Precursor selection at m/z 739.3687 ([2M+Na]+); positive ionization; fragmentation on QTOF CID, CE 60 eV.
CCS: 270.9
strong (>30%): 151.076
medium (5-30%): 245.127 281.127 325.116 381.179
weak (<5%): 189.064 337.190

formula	C20H26N2O4
smiles	O=C(OCc1ccc(OC)c(OC)c1)c1cc(C2CC2)n(C(C)(C)C)n1
name	(3,4-dimethoxyphenyl)methyl 1-tert-butyl-5-cyclopropyl-1H-pyrazole-3-carboxylate
